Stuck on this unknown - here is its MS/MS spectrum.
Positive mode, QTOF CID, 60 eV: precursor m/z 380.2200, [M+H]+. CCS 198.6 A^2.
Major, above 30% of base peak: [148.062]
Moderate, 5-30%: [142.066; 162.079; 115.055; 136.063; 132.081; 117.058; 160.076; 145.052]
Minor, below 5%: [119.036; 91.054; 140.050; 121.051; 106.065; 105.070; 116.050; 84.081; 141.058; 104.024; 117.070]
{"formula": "C20H25N7O", "smiles": "CC(C(=O)Nc1cccc(CN2CCCCC2)c1)n1cnc2c(N)ncnc21", "name": "2-(6-amino-9H-purin-9-yl)-N-{3-[(piperidin-1-yl)methyl]phenyl}propanamide"}
